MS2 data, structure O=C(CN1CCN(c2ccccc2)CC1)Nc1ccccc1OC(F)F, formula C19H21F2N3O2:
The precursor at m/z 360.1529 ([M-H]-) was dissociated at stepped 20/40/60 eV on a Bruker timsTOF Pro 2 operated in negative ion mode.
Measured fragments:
[
90.035  4% <C6H4N->
108.045  63% <C6H6NO->
108.051  12%
118.031  100%
220.113  3%
310.155  14% <C18H20N3O2->
360.154  54% <C19H20F2N3O2->
]
CCS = 188.8
